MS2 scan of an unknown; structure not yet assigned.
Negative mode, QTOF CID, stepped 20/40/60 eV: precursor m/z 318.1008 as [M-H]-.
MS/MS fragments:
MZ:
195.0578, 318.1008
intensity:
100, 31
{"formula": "C16H18ClN3O2", "groups": "amide, benzene ring, pyrazole, aryl chloride", "smiles": "Cn1cc(NC(=O)C2(c3cccc(Cl)c3)CCOCC2)cn1", "name": "4-(3-chlorophenyl)-N-(1-methyl-1H-pyrazol-4-yl)oxane-4-carboxamide"}
